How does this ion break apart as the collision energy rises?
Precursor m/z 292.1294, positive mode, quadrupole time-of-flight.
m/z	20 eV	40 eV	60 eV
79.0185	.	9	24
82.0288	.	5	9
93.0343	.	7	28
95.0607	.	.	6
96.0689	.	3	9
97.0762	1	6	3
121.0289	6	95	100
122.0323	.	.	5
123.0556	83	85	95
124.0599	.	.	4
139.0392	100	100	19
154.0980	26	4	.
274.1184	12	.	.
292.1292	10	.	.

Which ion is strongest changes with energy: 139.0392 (C7H7O3+) at the low end, 121.0289 (C7H5O2+) at the high end.
adduct	[M+H]+
formula	C14H17N3O4
smiles	Cc1nn(C)cc1C(=O)N(C)Cc1cc(C(=O)O)c(C)o1
